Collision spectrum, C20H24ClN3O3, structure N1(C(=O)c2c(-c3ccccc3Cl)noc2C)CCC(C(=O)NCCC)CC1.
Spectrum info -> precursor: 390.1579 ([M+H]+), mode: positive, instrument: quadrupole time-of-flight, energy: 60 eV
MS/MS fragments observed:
Low (0-5%): 114.034,139.006,75.023,112.076. Mid (5-30%): 123.000,111.000. High (30-100%): 178.006,150.011.
CCS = 191.0
